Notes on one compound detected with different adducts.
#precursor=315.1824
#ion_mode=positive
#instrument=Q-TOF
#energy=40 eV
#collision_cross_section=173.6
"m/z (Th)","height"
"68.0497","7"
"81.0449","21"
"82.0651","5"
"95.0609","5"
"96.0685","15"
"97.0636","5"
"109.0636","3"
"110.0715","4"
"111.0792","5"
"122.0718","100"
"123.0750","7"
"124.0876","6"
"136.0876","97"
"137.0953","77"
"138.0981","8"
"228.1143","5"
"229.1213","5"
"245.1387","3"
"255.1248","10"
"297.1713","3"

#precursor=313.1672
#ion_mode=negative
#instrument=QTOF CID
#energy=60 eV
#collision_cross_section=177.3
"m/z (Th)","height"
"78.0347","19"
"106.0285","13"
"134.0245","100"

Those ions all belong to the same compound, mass 314.1751 from 315.1824 as [M+H]+; 314.1745 from 313.1672 as [M-H]-.
formula: C17H22N4O2
fragments: from the [M-H]- precursor, 134.0245 C7H4NO2-; 106.0285 C6H4NO-; 78.0347 C5H4N-
smiles: CC(C)C(=O)Nc1ccc(OCc2nnc(C3CC3)n2C)cc1
name: N-{4-[(5-cyclopropyl-4-methyl-4H-1,2,4-triazol-3-yl)methoxy]phenyl}-2-methylpropanamide
